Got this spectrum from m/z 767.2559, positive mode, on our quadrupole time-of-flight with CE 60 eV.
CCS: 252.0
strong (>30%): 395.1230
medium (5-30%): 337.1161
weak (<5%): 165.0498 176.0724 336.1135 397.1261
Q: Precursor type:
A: [2M+Na]+
Q: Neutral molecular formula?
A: C19H20N2O6
Q: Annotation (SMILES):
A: O=C(O)COc1cccc(CNC(=O)C2CC(=O)N(Cc3ccco3)C2)c1
